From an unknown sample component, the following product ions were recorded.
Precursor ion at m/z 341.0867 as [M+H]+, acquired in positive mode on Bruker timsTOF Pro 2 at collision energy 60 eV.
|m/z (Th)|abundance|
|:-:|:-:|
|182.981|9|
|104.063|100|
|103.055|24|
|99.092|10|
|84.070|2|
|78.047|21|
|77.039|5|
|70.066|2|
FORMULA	C15H21BrN2O2
SMILES	CC(c1ccc(Br)cc1)N1CCN(CCC(=O)O)CC1
